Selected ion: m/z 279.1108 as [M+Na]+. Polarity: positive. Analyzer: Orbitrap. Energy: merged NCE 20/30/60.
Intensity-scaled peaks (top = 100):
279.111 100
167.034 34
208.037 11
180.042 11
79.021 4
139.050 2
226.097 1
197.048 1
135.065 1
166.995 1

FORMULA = C15H16N2O2
SMILES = c1(OCC(=O)N2CC(C)C2)cccc2cccnc12
